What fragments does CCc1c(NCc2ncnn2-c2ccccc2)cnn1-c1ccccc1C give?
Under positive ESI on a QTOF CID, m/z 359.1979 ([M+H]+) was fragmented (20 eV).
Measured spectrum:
146.072=179(C8H8N3+) 185.108=34(C12H13N2+) 197.108=27(C13H13N2+) 201.126=66(C12H15N3+) 214.134=929(C13H16N3+) 359.198=1000(C21H23N6+)
Collision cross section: 189.8
